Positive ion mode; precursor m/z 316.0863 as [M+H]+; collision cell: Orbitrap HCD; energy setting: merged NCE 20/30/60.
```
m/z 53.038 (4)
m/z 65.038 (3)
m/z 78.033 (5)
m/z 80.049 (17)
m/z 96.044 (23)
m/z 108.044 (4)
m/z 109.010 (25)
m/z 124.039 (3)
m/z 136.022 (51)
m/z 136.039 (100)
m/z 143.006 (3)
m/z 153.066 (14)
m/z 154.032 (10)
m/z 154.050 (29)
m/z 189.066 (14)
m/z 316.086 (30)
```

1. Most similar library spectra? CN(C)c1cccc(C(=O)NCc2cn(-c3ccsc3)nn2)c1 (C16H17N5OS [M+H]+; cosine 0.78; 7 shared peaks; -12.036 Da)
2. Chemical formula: C14H13N5O2S
3. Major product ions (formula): 153.066 C7H9N2O2+, 136.039 C7H6NO2+, 124.039 C6H6NO2+, 108.044 C6H6NO+, 96.044 C5H6NO+, 80.049 C5H6N+, 78.033 C5H4N+
4. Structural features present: amide; methoxy; pyridine; thiophene
5. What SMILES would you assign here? n1cccc(C(=O)NCc2cn(-c3ccsc3)nn2)c1OC
